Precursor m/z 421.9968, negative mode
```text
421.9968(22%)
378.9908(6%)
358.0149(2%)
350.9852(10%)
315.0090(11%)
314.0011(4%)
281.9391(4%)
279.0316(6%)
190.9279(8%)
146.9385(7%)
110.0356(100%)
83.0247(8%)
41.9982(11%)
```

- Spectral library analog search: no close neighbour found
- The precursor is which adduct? [M-H]-
- Top-ranked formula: C17H12Cl3N5O2
- Any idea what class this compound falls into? Benzenoids > Benzene and substituted derivatives > Benzophenones
- Substance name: Carboxyamidotriazole
- Deduced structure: NC(=O)c1nnn(Cc2cc(Cl)c(C(=O)c3ccc(Cl)cc3)c(Cl)c2)c1N
- MS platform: Orbitrap ID-X
- Collision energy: NCE 20%
